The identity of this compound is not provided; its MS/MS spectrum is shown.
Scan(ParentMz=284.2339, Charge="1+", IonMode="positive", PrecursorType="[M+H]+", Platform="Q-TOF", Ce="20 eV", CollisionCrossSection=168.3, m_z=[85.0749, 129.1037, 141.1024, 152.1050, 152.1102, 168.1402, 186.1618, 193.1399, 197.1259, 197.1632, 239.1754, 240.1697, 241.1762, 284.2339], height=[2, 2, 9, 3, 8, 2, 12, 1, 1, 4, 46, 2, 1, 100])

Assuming [M+H]+, subtracting the adduct gives 284.2339 - 1.0073 = 283.2266 Da for the neutral.
My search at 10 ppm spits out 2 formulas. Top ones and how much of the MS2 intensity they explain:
C15H29N3O2 +2.3 ppm, 86%
C8H26FN9O +7.7 ppm, 61%
m/z 186.1618 -> C9H20N3O+ (from C15H29N3O2); no match within C8H26FN9O.
Highest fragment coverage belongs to C15H29N3O2, which deviates by +2.3 ppm and has RDBE 3.
Fragment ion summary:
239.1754 C13H23N2O2+, loss of dimethylamine or ethylamine (C2H7N)
197.1632 C11H21N2O+, loss of C4H9NO
186.1618 C9H20N3O+, loss of C6H10O
141.1024 C7H13N2O+, loss of C8H17NO
Fragment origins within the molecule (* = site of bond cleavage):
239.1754 *C1CN(CC(=O)NCCC)CC12CCOCC2
197.1632 *CN1CC(N(C)C)C2(CCOCC2)C1
186.1618 *C(CN(*)CC(=O)NCCC)N(C)C
141.1024 *CN(C*)CC(=O)NCCC
Assigned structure CCCNC(=O)CN1CC(N(C)C)C2(CCOCC2)C1; molecular formula C15H29N3O2.
